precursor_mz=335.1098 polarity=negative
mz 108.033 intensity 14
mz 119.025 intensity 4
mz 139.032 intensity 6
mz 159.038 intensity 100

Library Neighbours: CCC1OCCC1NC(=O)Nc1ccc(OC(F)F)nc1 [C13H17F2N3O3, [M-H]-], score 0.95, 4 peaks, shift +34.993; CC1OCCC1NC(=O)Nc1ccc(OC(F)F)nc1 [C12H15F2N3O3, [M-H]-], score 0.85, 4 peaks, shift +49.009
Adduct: [M+Cl]-
Formula: C13H18F2N4O2
Precursor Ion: C13H18ClF2N4O2-
Fragments: 159.038 C6H5F2N2O-; 139.032 C6H4FN2O-; 119.025 C6H3N2O-
Smiles: CC1(C)NCCC1NC(=O)Nc1ccc(OC(F)F)nc1
Instrument: Bruker timsTOF Pro 2
Collision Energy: 40 eV
Ccs: 256.7
